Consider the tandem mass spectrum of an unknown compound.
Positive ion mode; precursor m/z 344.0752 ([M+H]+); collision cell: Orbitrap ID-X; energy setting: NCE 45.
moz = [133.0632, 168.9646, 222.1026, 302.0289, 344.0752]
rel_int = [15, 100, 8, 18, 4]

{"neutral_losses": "C3H6 (propene) to 302.0289", "formula": "C17H18BrN3", "groups": "aniline nitrogen, benzene ring, imidazole, aryl bromide", "smiles": "CC(C)n1c(NCc2ccc(Br)cc2)nc2ccccc21", "name": "N-[(4-BROMOPHENYL)METHYL]-1-(PROPAN-2-YL)-1H-1,3-BENZODIAZOL-2-AMINE"}
